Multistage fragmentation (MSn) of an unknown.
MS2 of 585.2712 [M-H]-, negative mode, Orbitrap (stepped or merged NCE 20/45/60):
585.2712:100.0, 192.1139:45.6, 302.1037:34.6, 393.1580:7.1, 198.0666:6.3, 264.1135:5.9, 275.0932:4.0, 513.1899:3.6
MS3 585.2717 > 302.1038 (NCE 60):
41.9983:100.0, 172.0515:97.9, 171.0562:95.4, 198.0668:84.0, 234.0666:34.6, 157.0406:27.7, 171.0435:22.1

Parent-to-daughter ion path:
C34H33N8O2- -(C17H21N3O)-> C17H12N5O-
FORMULA: C34H34N8O2
SMILES: Cc1ccc(NC(=O)c2ccc(CN(CCN(C)C)C(=O)c3cccnc3)cc2)cc1Nc1nccc(-c2cccnc2)n1
NAME: PDGFRalpha kinase inhibitor 1
